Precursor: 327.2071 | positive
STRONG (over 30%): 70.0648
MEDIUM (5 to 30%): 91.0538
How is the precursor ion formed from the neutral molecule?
[M+H]+
What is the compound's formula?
C20H26N2O2
Note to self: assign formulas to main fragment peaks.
91.0538 C7H7+, 70.0648 C4H8N+
Does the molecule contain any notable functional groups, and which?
amide, benzene ring, pyrrolidine
Putative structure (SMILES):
O=C(NCC1(C2CC2)CC1)C1CCCN1C(=O)Cc1ccccc1
MS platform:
Orbitrap ID-X
Which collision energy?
60% (normalized)
